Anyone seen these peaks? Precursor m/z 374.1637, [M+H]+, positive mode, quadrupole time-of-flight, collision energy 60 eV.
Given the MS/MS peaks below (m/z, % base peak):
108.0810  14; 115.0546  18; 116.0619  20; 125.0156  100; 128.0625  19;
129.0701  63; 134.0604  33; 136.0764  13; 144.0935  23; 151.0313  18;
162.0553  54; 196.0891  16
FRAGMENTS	162.0553 C9H8NO2+; 144.0935 C11H12+; 134.0604 C8H8NO+; 129.0701 C10H9+; 125.0156 C7H6Cl+
FORMULA	C20H24ClN3O2
RDBE	10
GROUPS	amide; benzene ring; piperidine; aryl chloride
SMILES	CCc1c(C(=O)N2CCC(c3ccc(Cl)cc3)CC2)[nH]c(C)c1C(N)=O
